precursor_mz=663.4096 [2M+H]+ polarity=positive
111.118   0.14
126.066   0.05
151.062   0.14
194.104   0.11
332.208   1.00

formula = C17H25N5O2
fragments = 332.208 C17H26N5O2+; 194.104 C8H12N5O+; 151.062 C6H7N4O+; 111.118 C8H15+
smiles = CC1CC(C)CC(C(=O)N(C)Cc2nnc3c(=O)n(C)ccn23)C1
instrument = Bruker timsTOF Pro 2
collision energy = 60 eV
ccs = 273.7
